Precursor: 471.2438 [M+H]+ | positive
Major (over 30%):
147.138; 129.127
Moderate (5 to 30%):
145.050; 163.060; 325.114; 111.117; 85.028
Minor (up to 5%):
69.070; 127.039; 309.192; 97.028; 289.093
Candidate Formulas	C20H38O12 (+0.4 ppm), C20H37F2N2O6P (+1.7 ppm), C20H37F6O3P (-4.1 ppm); 85 CHNOPSFCl formulas within 5 ppm
Formula	C20H38O12
Precursor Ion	C20H39O12+
Class	Fatty acyl glycosides
Smiles	CC(C)CCC(O)CCOC1OC(CO)C(O)C(O)C1OC1OC(CO)C(O)C(O)C1O
Instrument	Orbitrap ID-X
Collision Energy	NCE 15%
